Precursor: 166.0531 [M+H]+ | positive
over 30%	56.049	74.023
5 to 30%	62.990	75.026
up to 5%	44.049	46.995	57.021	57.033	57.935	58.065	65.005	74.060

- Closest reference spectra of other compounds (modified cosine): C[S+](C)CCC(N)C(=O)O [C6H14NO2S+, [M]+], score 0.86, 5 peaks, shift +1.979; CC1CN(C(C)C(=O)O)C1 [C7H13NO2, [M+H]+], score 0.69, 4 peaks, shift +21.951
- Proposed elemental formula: C5H11NO3S
- Which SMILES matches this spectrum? C[S+]([O-])CCC(N)C(=O)O
- Genus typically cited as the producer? Bombyx
- Instrument: Orbitrap ID-X
- CE: 60% (normalized)
